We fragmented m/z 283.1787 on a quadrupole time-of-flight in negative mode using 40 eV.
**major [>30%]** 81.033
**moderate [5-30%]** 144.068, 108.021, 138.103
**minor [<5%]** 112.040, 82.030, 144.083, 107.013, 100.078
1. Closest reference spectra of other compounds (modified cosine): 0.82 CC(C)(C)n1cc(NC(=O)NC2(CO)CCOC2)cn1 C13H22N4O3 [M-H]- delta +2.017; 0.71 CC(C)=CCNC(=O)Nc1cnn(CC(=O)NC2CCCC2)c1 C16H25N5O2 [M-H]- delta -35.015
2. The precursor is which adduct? [M-H]-
3. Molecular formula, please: C13H24N4O3
4. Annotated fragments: 144.068 C6H10NO3-; 108.021 C4H2N3O-; 81.033 C5H5O-
5. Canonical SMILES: COCCC(CO)NC(=O)Nc1cnn(C(C)(C)C)c1
6. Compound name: 1-(1-tert-butyl-1H-pyrazol-4-yl)-3-(1-hydroxy-4-methoxybutan-2-yl)urea
